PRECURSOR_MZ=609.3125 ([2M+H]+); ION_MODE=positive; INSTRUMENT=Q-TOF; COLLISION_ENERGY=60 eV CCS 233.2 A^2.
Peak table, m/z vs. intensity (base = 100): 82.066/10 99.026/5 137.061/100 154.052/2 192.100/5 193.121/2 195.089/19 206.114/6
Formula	C15H20N4O3
Groups	amide; alcohol; pyrrolidine; furan
Smiles	CCc1oc(C(=O)N2CCC(O)(Cn3ccnn3)C2)cc1C
